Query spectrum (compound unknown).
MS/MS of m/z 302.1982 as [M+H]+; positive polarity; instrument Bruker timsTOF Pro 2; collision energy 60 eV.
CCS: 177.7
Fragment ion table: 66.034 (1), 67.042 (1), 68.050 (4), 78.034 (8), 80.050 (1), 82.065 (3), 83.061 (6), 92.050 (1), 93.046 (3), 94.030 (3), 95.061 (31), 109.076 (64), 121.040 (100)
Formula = C16H23N5O
Smiles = Cc1nn(C(C)(C)C)cc1C(C)NC(=O)Nc1cccnc1
